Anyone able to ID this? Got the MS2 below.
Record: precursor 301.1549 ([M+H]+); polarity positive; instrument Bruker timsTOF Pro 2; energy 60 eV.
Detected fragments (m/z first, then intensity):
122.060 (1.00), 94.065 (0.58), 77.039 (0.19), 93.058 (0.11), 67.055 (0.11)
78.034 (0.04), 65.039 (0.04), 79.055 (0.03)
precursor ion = C17H21N2O3+
diagnostic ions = 77.039 = phenyl
formula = C17H20N2O3
smiles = CCOC(=O)C(NC(=O)c1[nH]c(C)cc1C)c1ccccc1
name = ethyl (2R)-2-[(3,5-dimethyl-1H-pyrrol-2-yl)formamido]-2-phenylacetate
